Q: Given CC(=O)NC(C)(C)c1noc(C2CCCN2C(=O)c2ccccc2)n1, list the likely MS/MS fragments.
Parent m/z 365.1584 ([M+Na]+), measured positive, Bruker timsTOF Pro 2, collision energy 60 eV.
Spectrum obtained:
intense (above 30% of base peak): m/z 77.040 105.034
moderate (5-30%): m/z 67.056 70.065 110.991 118.064 148.077
faint (below 5%): m/z 83.051 104.049 133.084 154.004 227.055 228.031
